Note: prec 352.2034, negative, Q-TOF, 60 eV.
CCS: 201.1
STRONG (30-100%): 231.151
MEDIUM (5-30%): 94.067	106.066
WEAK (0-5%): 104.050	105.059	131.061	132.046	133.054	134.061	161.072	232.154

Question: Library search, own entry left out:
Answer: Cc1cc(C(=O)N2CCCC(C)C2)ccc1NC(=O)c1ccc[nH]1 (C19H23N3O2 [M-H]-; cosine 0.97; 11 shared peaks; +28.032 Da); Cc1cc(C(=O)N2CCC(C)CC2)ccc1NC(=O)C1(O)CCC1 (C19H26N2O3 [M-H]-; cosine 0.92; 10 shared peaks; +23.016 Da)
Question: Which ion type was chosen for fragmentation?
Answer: [M-H]-
Question: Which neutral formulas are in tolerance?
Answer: C14H27N9S (-1.0 ppm), C21H27N3O2 (+1.0 ppm), C13H31N5O4S (+2.8 ppm), C20H32ClNO2 (-4.2 ppm); 31 CHNOPSFCl formulas within 10 ppm
Question: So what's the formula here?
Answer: C21H27N3O2
Question: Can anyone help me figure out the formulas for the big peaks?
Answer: 231.151 C14H19N2O-, 161.072 C9H9N2O-, 134.061 C8H8NO-, 106.066 C7H8N-, 105.059 C7H7N-, 104.050 C7H6N-, 94.067 C6H8N-
Question: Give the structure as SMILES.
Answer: Cc1cc(C)c(C(=O)Nc2ccc(C(=O)N3CCCC(C)C3)cc2C)[nH]1
